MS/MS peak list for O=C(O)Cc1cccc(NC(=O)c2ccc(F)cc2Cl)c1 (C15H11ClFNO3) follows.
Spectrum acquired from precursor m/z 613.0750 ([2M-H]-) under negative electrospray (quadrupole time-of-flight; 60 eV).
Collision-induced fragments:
**Intense [> 30 %]** 132.046 [C8H6NO-] / 206.062 / 262.044 [C14H10ClFNO-]
**Moderate [5–30 %]** 128.992 [C6H3ClF-]
CCS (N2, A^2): 226.0
